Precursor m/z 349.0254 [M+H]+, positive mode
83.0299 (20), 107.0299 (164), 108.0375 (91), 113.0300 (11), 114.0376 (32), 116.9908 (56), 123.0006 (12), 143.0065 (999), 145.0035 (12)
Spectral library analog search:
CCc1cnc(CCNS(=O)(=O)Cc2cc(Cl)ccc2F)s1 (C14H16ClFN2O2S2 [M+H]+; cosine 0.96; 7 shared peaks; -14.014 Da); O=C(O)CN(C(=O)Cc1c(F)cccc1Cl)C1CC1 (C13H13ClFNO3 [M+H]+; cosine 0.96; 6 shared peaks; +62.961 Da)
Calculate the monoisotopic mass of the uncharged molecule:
348.0169
Formulas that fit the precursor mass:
C13H14ClFN2O2S2 (+3.4 ppm), C13H6ClF5N4 (-5.7 ppm), C10H12ClF3N2O4S (+6.6 ppm); 141 CHNOPSFCl formulas within 10 ppm
Give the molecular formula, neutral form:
C13H14ClFN2O2S2
Which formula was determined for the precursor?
C13H15ClFN2O2S2+
Main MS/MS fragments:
143.0065 C7H5ClF+, 114.0376 C5H8NS+, 108.0375 C7H5F+, 107.0299 C7H4F+
Substructures:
sulfonamide, benzene ring, thiazole, aryl fluoride, aryl chloride
Suggested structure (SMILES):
Cc1cnc(CCNS(=O)(=O)Cc2ccc(F)c(Cl)c2)s1
Which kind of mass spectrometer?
Bruker timsTOF Pro 2
Energy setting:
60 eV
CCS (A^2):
173.4
